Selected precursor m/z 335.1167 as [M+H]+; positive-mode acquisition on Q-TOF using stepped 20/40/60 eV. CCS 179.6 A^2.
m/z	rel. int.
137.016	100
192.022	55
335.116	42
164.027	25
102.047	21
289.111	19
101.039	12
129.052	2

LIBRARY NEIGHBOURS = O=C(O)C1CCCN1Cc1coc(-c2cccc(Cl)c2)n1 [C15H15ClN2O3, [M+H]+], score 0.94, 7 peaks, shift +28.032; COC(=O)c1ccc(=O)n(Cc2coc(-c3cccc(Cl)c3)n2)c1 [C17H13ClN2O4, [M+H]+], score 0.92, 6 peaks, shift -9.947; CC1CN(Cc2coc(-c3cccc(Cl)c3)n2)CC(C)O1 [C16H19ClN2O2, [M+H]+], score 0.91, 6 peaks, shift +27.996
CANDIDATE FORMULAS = C10H19ClN8OS (+1.0 ppm), C8H21ClFN6O3P (+2.7 ppm), C17H19ClN2O3 (+3.0 ppm), C9H23ClN4O5S (+5.0 ppm); 81 CHNOPSFCl formulas within 10 ppm
FORMULA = C17H19ClN2O3
FRAGMENTS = 289.111 C16H18ClN2O+; 192.022 C10H7ClNO+; 164.027 C9H7ClN+
GROUPS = carboxylic acid; tertiary amine; benzene ring; piperidine; aryl chloride
SMILES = CC1CCCC(C(=O)O)N1Cc1coc(-c2cccc(Cl)c2)n1
